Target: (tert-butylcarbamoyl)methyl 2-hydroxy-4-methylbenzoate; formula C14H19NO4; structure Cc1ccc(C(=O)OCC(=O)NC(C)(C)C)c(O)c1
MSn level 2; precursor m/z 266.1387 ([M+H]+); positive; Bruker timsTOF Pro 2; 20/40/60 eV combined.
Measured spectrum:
strong (>30%): 135.0445
medium (5-30%): 77.0380 107.0502 79.0534
